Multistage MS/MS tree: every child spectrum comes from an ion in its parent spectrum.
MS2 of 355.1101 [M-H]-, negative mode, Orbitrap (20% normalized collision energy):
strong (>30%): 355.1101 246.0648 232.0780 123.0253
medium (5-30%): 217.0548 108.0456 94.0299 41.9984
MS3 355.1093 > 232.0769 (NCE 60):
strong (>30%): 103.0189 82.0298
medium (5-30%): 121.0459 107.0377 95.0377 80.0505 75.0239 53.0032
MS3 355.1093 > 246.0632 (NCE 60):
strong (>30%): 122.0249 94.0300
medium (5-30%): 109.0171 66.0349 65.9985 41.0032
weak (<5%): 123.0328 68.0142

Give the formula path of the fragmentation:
C19H16FN2O4- -(C7H6F)-> C12H10N2O4-
Anyone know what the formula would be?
C19H17FN2O4
Translate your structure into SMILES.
Cn1cc(OCc2ccc(F)cc2)c(=O)cc1C(=O)NCc1ccco1
